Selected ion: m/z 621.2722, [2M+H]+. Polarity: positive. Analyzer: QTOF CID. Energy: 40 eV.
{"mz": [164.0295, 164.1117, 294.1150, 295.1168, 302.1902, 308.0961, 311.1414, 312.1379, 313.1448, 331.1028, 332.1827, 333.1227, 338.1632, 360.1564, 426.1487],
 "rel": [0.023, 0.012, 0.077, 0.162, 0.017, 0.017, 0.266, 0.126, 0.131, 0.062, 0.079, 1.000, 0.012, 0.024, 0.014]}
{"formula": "C18H18N2O3", "precursor_ion": "C36H37N4O6+", "name": "N-(3-carbamoylphenyl)-2,3-dimethyl-2,3-dihydro-1-benzofuran-7-carboxamide", "smiles": "c12cccc(C(=O)Nc3cccc(C(N)=O)c3)c1OC(C)C2C"}
